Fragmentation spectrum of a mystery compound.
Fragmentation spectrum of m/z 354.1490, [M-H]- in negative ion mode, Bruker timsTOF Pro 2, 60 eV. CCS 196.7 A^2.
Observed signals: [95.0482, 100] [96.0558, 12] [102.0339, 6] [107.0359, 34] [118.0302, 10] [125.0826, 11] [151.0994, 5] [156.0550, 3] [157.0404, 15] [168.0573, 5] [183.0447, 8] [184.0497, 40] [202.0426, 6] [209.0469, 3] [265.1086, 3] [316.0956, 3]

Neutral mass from [M-H]-: 354.1490 + 1.0073 = 355.1563 Da.
Taking C17H18FN7O from the 57 candidates at 10 ppm (+1.7 ppm error, RDBE 12).
Candidate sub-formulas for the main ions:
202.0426 C10H5FN3O-, loss of C7H12N4
184.0497 C10H6N3O-, loss of C7H11FN4
156.0550 C9H6N3-, loss of C8H11FN4O
151.0994 C7H11N4-, loss of C10H6FN3O
125.0826 C5H9N4-, loss of C12H8FN3O
107.0359 C4H3N4-, loss of C13H14FN3O
96.0558 C4H6N3-, loss of C13H11FN4O
Annotated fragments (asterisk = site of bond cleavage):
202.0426 *C(=O)Nc1c[nH]nc1-c1ccccc1F
184.0497 *C(=O)Nc1c[nH]nc1-c1ccccc1*
156.0550 *Nc1c[nH]nc1-c1ccccc1*
151.0994 *C1Cn2c(C)nnc2CN1C
The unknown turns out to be N-[3-(2-fluorophenyl)-1H-pyrazol-4-yl]-3,7-dimethyl-5H,6H,7H,8H-[1,2,4]triazolo[4,3-a]pyrazine-6-carboxamide; its formula is C17H18FN7O and its SMILES is Cc1nnc2n1CC(C(=O)Nc1c[nH]nc1-c1ccccc1F)N(C)C2.
